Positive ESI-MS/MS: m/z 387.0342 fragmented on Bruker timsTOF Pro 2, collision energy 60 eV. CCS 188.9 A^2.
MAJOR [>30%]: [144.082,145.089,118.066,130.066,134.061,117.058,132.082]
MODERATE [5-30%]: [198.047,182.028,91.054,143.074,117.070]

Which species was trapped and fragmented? [M+H]+
Composition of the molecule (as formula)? C16H16Cl2N2O3S
Canonical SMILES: NS(=O)(=O)c1ccc2c(c1)CCN2CCOc1c(Cl)cccc1Cl
Identified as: 1-[2-(2,6-dichlorophenoxy)ethyl]-2,3-dihydro-1H-indole-5-sulfonamide
